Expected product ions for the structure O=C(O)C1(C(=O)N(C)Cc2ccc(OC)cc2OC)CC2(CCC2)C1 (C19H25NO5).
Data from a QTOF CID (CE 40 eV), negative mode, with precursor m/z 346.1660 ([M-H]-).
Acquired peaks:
107.0473|3
134.0238|10
148.0403|4
150.0566|5
151.0609|3
164.0703|100
172.0365|4
187.0592|6
187.0646|4
187.0833|6
189.0465|5
204.0635|5
215.1072|10
272.1287|90
273.1376|7
